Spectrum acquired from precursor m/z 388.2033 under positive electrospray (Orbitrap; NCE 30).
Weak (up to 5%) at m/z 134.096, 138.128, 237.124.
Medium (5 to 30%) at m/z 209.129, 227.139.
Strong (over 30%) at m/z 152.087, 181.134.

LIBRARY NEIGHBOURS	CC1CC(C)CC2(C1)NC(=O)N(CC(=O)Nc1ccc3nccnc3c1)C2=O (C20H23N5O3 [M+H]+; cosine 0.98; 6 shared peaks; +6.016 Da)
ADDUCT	[M+H-H2O]+
FORMULA	C21H28FN3O4
SMILES	CC1CC(C)CC2(C1)NC(=O)N(CC(=O)NC(C)C(O)c1ccc(F)cc1)C2=O
